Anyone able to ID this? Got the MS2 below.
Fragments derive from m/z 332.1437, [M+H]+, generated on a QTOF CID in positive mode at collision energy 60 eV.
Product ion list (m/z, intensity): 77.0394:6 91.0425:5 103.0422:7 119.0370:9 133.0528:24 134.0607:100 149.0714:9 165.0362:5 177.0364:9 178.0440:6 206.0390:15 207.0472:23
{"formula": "C17H21N3O2S", "smiles": "C=CCn1c(SC2CCOCC2)nnc1-c1cccc(OC)c1"}
